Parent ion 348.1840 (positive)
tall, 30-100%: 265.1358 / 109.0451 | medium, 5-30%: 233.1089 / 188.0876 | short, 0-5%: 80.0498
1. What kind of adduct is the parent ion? [M+H]+
2. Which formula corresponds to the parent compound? C17H22FN5O2
3. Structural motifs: amide, methoxy, tertiary amine, benzene ring, pyrrolidine, aryl fluoride
4. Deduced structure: COC1CC(c2nncn2C)N(CC(=O)NCc2ccccc2F)C1
5. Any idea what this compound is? N-[(2-fluorophenyl)methyl]-2-[(2S,4R)-4-methoxy-2-(4-methyl-4H-1,2,4-triazol-3-yl)pyrrolidin-1-yl]acetamide
6. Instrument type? Bruker timsTOF Pro 2
7. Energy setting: 20/40/60 eV combined
8. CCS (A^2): 184.8
